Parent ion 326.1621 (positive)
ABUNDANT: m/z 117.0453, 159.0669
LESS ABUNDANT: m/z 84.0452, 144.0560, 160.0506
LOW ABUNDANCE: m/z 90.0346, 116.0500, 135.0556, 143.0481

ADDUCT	[M+H]+
NEUTRAL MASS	325.1539
CANDIDATE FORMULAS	C9H21ClFN9O (+2.0 ppm), C17H19N5O2 (+2.9 ppm), C13H25ClFN3O3 (-6.2 ppm); 30 CHNOPSFCl formulas within 10 ppm
FORMULA	C17H19N5O2
FRAGMENTS	159.0669 C8H7N4+; 144.0560 C8H6N3+; 117.0453 C7H5N2+; 84.0452 C4H6NO+
SMILES	n1ccc2[nH]ccc2c1-c1noc(C2CC(=O)N(C(C)(C)C)C2)n1
INSTRUMENT	Bruker timsTOF Pro 2
COLLISION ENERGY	60 eV
CCS	183.3
